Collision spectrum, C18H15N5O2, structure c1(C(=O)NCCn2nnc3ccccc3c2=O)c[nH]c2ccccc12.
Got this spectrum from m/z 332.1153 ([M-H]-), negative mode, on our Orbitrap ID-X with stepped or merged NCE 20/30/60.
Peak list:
m/z = 41.9980 h = 8 id = CNO-
m/z = 90.0343 h = 30
m/z = 118.0292 h = 29
m/z = 141.0451 h = 12 id = C9H5N2-
m/z = 146.0353 h = 100 id = C7H4N3O-
m/z = 155.0607 h = 23 id = C10H7N2-
m/z = 185.0712 h = 53 id = C11H9N2O-
m/z = 332.1149 h = 21 id = C18H14N5O2-
